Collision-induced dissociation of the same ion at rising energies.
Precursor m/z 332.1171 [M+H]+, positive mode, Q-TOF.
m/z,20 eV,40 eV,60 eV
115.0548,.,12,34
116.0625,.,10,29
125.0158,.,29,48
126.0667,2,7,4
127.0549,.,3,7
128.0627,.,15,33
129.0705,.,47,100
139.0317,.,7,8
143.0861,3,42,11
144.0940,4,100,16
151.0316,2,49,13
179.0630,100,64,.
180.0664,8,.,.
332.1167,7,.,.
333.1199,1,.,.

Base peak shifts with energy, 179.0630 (C11H12Cl+) first, then 129.0705 (C10H9+) at the top of the ramp.
Fragments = 179.0630 C11H12Cl+; 151.0316 C9H8Cl+; 144.0940 C11H12+; 143.0861 C11H11+; 129.0705 C10H9+; 128.0627 C10H8+; 125.0158 C7H6Cl+; 116.0625 C9H8+
Formula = C17H18ClN3O2
Smiles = CC1CC(C(=O)Nc2nccn(C)c2=O)(c2cccc(Cl)c2)C1
